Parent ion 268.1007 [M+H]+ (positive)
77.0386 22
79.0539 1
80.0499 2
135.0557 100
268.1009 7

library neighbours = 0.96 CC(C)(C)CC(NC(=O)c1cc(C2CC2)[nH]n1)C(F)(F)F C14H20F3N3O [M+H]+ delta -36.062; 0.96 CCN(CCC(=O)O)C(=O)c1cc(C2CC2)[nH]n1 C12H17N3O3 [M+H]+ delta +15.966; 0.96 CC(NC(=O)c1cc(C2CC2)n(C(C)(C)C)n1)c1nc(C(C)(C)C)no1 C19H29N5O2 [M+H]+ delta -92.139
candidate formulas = C11H11F2N5O (+1.0 ppm), C10H18FNO4S (-2.4 ppm), C10H15F2NO5 (+6.0 ppm); 16 CHNOPSFCl formulas within 10 ppm
formula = C11H11F2N5O
fragments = 135.0557 C7H7N2O+
name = 5-cyclopropyl-N-[1-(difluoromethyl)-1H-pyrazol-4-yl]-1H-pyrazole-3-carboxamide
smiles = n1cc(NC(=O)c2cc(C3CC3)[nH]n2)cn1C(F)F
instrument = Bruker timsTOF Pro 2
collision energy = 20/40/60 eV combined
ccs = 161.9
